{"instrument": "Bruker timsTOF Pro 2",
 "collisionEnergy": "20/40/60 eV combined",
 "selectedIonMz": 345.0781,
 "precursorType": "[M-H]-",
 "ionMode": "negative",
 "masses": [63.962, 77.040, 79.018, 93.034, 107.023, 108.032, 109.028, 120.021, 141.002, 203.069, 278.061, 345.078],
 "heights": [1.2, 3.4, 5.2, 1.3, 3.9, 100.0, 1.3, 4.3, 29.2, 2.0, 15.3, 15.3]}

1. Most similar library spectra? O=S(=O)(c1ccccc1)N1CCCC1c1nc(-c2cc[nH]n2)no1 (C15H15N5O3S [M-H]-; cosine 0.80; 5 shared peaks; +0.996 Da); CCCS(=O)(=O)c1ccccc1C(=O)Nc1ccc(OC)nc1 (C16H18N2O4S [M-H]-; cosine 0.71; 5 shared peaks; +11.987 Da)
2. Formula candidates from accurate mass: C8H20Cl2N8OS (-1.2 ppm), C14H14N6O3S (+1.6 ppm), C11H15FN6O4S (-1.7 ppm), C15H7FN10 (+4.2 ppm); 109 CHNOPSFCl formulas within 10 ppm
3. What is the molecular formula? C14H14N6O3S
4. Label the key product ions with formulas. 278.061 C12H12N3O3S-; 141.002 C6H5O2S-; 108.032 C3H2N5-
5. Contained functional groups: sulfonamide, benzene ring, pyrrolidine
6. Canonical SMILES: O=S(=O)(c1ccccc1)N1CCCC1c1nc(-c2c[nH]nn2)no1
